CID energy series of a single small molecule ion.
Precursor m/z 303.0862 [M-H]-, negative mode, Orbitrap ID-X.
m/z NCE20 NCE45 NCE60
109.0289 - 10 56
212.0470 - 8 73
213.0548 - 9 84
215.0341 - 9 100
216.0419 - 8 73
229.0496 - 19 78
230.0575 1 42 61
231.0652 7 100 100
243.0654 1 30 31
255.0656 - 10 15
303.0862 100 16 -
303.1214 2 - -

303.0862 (C16H15O6-) is most intense at low collision energy but is overtaken by 231.0652 (C13H11O4-) at high collision energy.
{"fragments": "255.0656 C15H11O4-; 243.0654 C14H11O4-; 231.0652 C13H11O4-; 230.0575 C13H10O4-; 229.0496 C13H9O4-; 216.0419 C12H8O4-; 215.0341 C12H7O4-; 213.0548 C13H9O3-", "formula": "C16H16O6", "class": "Organooxygen compounds / Ethers", "smiles": "OCC1(O)COc2cc(O)ccc2-c2cc(O)c(O)cc2C1", "name": "(R)-7-(Hydroxymethyl)-7,8-dihydro-6H-dibenzo[b,d]oxocine-3,7,10,11-tetraol"}
